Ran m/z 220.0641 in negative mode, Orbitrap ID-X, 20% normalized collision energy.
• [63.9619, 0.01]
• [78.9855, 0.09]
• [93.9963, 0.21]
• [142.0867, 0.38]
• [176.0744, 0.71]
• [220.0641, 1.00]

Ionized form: [M-H]-
What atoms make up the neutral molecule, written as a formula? C8H15NO4S
Which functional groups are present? carboxylic acid, sulfonamide, piperidine
Structure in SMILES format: CS(=O)(=O)N1CCC(CC(=O)O)CC1
